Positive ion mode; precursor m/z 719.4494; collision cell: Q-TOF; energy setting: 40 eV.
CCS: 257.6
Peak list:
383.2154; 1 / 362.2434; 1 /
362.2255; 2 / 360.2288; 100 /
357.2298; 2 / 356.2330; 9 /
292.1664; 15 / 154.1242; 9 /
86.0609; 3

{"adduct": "[2M+H]+", "neutral_mass": "359.2209", "formula": "C20H29N3O3", "precursor_ion": "C40H59N6O6+", "fragments": "360.2288 C20H30N3O3+, 292.1664 C15H22N3O3+, 154.1242 C9H16NO+", "smiles": "CNC(=O)c1cccc(CCNC(=O)C2COCCN2C2CCCC2)c1"}
